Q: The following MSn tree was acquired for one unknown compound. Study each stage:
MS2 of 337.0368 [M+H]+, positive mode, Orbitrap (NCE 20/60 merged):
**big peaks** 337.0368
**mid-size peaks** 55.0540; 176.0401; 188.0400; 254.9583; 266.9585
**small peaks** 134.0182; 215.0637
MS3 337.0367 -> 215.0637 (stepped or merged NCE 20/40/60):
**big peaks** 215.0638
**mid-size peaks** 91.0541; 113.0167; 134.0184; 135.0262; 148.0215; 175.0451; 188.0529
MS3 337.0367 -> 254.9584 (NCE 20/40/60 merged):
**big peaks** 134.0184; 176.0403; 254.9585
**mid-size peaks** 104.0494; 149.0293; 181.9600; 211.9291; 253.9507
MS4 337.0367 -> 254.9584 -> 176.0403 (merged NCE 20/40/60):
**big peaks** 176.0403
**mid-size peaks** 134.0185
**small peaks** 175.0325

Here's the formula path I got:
C15H18BrN2S+ -(C3H7Br)-> C12H11N2S+
C15H18BrN2S+ -(C6H10)-> C9H8BrN2S+ -(Br)-> C9H8N2S+
Q: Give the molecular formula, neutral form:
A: C15H17BrN2S
Q: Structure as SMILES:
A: Brc1ccc(-c2csc(N3CCCCCC3)n2)cc1
